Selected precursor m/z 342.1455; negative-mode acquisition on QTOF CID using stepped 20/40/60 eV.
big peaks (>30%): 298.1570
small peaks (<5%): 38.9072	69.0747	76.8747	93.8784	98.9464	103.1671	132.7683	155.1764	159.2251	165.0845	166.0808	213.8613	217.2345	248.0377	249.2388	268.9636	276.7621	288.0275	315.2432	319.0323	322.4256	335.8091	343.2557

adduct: [M-H]-
formula: C18H21N3O4
smiles: CC(C)c1cc(C(=O)NC(C(=O)O)c2ccc3c(c2)CCO3)nn1C
